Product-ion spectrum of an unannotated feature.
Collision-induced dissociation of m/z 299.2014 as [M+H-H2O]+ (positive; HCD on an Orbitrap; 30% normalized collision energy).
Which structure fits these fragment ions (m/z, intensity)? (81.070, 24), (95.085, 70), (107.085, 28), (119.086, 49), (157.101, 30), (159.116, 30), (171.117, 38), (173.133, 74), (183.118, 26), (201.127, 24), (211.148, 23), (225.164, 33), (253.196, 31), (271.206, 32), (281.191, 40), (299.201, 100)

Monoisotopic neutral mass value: 316.2038. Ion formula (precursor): C20H27O2+. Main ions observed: 281.191 C20H25O+; 271.206 C19H27O+; 253.196 C19H25+; 225.164 C17H21+; 211.148 C16H19+. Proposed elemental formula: C20H28O3. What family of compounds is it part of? Organic oxygen compounds > Organooxygen compounds > Alcohols and polyols. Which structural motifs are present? ketone, alcohol, epoxide. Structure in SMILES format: C=C1C2=CC(O)C(C)C1(C)CCC(C)=CCCC1(C)OC1C2=O. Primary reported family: Didymellaceae.
